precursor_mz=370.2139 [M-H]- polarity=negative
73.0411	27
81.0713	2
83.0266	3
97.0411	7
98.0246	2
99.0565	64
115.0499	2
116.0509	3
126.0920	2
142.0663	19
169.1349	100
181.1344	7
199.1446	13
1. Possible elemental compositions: C21H29N3O3 (+0.8 ppm), C17H33F3NO2P (+2.9 ppm), C12H34N7O2PS (-5.5 ppm), C16H35FNO5P (-6.8 ppm), C17H33N5S2 (+9.3 ppm); 40 CHNOPSFCl formulas within 10 ppm
2. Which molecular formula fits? C21H29N3O3
3. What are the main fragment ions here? 169.1349 C9H17N2O-, 142.0663 C10H8N-, 99.0565 C4H7N2O-
4. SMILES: CC(=O)NC(Cc1c[nH]c2ccccc12)C(=O)NC(C)CCC1CCCO1
5. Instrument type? Bruker timsTOF Pro 2
6. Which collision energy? 60 eV
7. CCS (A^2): 191.0
